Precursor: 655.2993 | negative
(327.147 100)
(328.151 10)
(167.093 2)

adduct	[2M-H]-
formula	C17H20N4O3
precursor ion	C34H39N8O6-
fragments	327.147 C17H19N4O3-
smiles	O=C(Cc1ccc2c(c1)CCO2)N1CCCC(c2nc(=O)[nH][nH]2)C1
instrument	Bruker timsTOF Pro 2
collision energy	20 eV
ccs	248.5
